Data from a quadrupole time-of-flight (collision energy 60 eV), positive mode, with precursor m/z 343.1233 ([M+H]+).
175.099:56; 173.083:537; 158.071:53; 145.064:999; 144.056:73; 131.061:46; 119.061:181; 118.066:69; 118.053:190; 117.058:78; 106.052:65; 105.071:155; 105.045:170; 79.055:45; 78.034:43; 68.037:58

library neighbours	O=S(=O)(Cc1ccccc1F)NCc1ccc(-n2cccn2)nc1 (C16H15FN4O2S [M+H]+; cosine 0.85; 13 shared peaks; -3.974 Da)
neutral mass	342.1150
candidate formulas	C14H19FN4O3S (-0.5 ppm), C17H18N4O2S (+2.9 ppm), C16H22O6S (+6.8 ppm); 80 CHNOPSFCl formulas within 10 ppm
formula	C17H18N4O2S
groups	sulfonamide, benzene ring, pyridine, pyrazole
smiles	Cc1ccccc1CS(=O)(=O)NCc1ccc(-n2cccn2)nc1
